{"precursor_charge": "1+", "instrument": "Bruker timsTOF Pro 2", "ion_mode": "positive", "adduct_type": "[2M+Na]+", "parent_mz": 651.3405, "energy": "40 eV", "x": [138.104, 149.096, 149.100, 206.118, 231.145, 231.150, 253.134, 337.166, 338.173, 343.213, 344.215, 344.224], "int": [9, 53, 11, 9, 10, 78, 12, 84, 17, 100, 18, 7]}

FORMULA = C17H22N4O2
SMILES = Cc1cc(C)cc(C(=O)N2CCN(Cc3nc(C)no3)CC2)c1
